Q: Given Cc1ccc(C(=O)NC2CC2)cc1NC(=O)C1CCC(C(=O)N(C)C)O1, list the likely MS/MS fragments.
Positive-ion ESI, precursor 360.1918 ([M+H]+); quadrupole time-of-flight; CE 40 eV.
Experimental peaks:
peaks = {69.034: (4, "C4H5O+"), 72.045: (18, "C3H6NO+"), 97.029: (3, "C5H5O2+"), 114.092: (100, "C6H12NO+"), 142.087: (69, "C7H12NO2+"), 158.097: (3, "C11H12N+"), 176.071: (3, "C10H10NO2+"), 186.056: (3, "C11H8NO2+"), 188.071: (5, "C11H10NO2+"), 202.087: (14, "C12H12NO2+"), 204.102: (9, "C12H14NO2+"), 230.082: (40, "C13H12NO3+"), 232.097: (3, "C13H14NO3+"), 258.077: (5, "C14H12NO4+"), 275.140: (5, "C15H19N2O3+"), 303.134: (11, "C16H19N2O4+")}
Ion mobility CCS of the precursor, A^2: 193.6
